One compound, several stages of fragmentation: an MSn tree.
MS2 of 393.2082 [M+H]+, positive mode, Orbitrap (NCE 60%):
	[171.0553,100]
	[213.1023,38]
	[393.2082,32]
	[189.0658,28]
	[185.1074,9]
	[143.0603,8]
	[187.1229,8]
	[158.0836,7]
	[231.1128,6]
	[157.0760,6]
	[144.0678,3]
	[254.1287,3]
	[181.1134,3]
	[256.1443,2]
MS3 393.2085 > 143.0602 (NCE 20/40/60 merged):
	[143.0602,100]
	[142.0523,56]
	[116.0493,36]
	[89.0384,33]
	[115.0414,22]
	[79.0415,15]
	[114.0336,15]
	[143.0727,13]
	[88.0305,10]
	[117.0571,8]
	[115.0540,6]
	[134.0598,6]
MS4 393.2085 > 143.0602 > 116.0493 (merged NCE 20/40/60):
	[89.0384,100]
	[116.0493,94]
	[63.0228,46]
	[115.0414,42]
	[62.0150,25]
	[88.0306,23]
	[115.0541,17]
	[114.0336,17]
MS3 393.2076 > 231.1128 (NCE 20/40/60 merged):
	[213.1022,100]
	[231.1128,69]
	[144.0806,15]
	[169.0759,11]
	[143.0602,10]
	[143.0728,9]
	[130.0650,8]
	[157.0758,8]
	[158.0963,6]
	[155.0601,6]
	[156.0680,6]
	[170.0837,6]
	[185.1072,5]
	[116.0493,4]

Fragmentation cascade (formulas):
C23H26FN4O+ -(C14H19FN2O)-> C9H7N2+ -(CHN)-> C8H6N+
Q: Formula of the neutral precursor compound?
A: C23H25FN4O
Q: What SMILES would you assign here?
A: CCCn1cc(-c2ccncc2)cc1C(=O)N1CCN(c2ccc(F)cc2)CC1
Q: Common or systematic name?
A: 1-(4-FLUOROPHENYL)-4-[1-PROPYL-4-(PYRIDIN-4-YL)-1H-PYRROLE-2-CARBONYL]PIPERAZINE
